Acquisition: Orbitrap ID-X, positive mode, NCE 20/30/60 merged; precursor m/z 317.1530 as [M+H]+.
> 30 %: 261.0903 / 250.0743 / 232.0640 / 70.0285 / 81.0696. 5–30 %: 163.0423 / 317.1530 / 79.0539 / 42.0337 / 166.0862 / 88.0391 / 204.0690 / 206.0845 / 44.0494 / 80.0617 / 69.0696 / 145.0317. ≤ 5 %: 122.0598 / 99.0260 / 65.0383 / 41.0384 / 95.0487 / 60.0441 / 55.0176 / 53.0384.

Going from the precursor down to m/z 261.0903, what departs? C4H8. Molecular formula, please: C14H24N2O4S. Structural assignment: CC(C)=CCNC(=O)N1CCOC2(CCS(=O)(=O)CC2)C1.
